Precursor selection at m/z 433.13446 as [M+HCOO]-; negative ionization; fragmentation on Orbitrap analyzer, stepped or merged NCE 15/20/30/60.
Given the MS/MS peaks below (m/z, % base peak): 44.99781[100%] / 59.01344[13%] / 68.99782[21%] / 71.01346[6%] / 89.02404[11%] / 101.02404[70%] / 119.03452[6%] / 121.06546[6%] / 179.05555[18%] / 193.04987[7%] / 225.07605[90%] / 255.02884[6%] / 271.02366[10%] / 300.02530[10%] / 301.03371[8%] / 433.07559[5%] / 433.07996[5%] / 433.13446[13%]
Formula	C17H24O10
Np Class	Terpenoids / Monoterpenoids / Iridoids monoterpenoids
Name	Verbenalin
Smiles	COC(=O)C1=COC(OC2OC(CO)C(O)C(O)C2O)C2C(C)CC(=O)C12
